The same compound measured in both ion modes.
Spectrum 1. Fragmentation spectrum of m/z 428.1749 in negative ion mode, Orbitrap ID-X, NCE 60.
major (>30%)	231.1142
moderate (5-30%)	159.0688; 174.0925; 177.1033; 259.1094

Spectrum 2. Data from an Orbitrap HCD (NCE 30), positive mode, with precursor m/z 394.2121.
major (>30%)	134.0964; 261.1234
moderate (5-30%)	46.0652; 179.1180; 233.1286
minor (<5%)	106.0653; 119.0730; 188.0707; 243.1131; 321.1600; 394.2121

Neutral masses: 393.2055 from 428.1749 as [M+Cl]-, 393.2048 from 394.2121 as [M+H]+.
Give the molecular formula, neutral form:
C23H27N3O3
Which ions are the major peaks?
from the [M+H]+ precursor, 261.1234 C14H17N2O3+, 233.1286 C13H17N2O2+, 179.1180 C10H15N2O+, 134.0964 C9H12N+, 46.0652 C2H8N+
Output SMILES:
CCc1ccccc1N1CC(C(=O)Nc2ccc(CC(=O)N(C)C)cc2)CC1=O
